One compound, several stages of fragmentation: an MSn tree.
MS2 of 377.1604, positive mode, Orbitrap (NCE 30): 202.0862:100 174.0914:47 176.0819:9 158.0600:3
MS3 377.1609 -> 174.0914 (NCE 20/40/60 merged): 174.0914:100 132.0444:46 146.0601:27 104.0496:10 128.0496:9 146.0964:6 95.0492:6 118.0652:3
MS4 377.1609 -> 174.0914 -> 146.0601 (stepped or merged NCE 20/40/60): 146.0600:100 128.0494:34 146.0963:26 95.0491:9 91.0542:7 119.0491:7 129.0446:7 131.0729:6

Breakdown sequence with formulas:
C21H21N4O3+ -(C10H9N3O2)-> C11H12NO+ -(C2H4)-> C9H8NO+
Identify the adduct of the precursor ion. [M+H]+
Identify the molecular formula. C21H20N4O3
Can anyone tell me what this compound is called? 3-(2-oxo-1,2,3,4-tetrahydroquinolin-3-yl)-N-(3-oxo-5-phenyl-2,3-dihydro-1H-pyrazol-4-yl)propanamide
Report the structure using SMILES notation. O=C(CCC1Cc2ccccc2NC1=O)Nc1c(-c2ccccc2)[nH][nH]c1=O
